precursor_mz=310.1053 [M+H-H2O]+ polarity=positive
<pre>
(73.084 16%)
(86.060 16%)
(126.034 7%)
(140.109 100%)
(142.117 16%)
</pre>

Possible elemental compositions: C16H16F3NO3 (+1.1 ppm), C14H18F5NS (+1.8 ppm), C13H18ClN5O3 (-3.8 ppm), C14H15F6NO (+8.6 ppm); 55 CHNOPSFCl formulas within 10 ppm
Give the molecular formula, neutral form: C16H16F3NO3
Top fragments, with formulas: 140.109 C8H14NO+; 86.060 C4H8NO+
Groups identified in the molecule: carboxylic acid; amide; benzene ring; pyrrolidine; trifluoromethyl
Write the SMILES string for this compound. O=C(O)C1(C(=O)N2CCC(c3cccc(C(F)(F)F)c3)C2)CC1
Which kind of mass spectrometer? Bruker timsTOF Pro 2
CE: 40 eV
